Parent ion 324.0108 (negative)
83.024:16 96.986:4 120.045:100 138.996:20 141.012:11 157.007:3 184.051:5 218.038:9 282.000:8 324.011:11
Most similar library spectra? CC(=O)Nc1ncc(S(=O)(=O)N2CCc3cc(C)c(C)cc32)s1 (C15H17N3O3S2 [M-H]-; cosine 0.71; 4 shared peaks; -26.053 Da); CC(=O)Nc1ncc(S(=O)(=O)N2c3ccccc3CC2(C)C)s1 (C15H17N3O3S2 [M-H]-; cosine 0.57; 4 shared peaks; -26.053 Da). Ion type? [M-H]-. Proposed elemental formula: C12H11N3O4S2. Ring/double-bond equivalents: 9. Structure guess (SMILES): c1(NC(C)=O)ncc(S(=O)(=O)NC(=O)c2ccccc2)s1. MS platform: Orbitrap ID-X. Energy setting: 30% (normalized).
